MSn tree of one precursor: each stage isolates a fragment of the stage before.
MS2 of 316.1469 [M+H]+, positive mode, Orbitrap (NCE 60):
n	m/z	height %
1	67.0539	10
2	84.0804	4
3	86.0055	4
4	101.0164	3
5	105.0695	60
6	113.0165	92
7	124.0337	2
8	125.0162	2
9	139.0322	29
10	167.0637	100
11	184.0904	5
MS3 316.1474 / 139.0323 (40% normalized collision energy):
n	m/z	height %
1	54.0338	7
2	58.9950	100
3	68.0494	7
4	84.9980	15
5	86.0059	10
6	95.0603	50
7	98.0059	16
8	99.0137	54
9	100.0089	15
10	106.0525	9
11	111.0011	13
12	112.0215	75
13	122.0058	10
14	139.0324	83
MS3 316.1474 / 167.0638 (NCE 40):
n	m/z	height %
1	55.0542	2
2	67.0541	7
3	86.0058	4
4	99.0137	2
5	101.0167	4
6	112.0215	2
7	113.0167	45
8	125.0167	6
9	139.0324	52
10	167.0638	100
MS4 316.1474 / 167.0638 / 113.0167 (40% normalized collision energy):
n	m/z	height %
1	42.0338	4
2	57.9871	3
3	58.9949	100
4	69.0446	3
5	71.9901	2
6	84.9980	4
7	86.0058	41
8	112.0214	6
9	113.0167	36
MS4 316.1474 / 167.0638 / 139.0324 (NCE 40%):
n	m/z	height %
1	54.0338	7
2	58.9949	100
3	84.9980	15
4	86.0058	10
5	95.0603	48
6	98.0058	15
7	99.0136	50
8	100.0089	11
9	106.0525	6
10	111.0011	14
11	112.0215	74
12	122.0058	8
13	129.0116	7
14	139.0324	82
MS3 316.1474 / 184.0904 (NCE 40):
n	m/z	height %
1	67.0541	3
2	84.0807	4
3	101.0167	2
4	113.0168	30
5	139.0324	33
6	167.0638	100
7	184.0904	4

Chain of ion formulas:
C17H22N3OS+, minus C11H15NO gives C6H7N2S+
C17H22N3OS+, minus C9H11NO gives C8H11N2S+, minus C4H6 gives C4H5N2S+
C17H22N3OS+, minus C9H11NO gives C8H11N2S+, minus C2H4 gives C6H7N2S+
C17H22N3OS+, minus C9H8O gives C8H14N3S+
Deduce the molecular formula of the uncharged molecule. C17H21N3OS
Predicted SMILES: c1ccc(C)cc1CC(=O)NCC1CCCN1c1nccs1
